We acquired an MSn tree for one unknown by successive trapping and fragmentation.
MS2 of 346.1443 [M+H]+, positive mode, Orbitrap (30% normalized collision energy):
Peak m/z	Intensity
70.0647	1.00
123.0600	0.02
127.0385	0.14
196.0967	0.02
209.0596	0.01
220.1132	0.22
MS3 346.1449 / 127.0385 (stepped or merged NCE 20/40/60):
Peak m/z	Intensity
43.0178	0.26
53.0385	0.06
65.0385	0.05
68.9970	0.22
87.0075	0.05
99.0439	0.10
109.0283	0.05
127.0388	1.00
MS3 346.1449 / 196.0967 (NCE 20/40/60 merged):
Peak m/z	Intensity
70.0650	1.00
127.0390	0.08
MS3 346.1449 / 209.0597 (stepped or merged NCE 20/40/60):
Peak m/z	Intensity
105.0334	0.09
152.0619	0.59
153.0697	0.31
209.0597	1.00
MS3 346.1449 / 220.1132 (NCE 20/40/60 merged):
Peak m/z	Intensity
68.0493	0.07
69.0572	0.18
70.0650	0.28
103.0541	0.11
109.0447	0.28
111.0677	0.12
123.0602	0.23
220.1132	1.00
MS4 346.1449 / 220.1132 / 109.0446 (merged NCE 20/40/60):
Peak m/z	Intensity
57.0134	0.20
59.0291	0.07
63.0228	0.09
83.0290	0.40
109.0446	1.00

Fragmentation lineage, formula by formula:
C19H21FNO4+, minus C13H14FNO gives C6H7O3+
C19H21FNO4+, minus C9H7FO gives C10H14NO3+
C19H21FNO4+, minus C6H6O3 gives C13H15FNO+, minus C6H9NO gives C7H6F+
Suggest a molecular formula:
C19H20FNO4
What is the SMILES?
Cc1cc(OC2CCN(C(=O)CCc3ccccc3F)C2)cc(=O)o1
